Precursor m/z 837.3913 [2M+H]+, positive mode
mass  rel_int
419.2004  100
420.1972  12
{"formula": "C22H30N2O4S", "instrument": "Bruker timsTOF Pro 2", "collision_energy": "20 eV", "ccs": "284.7"}
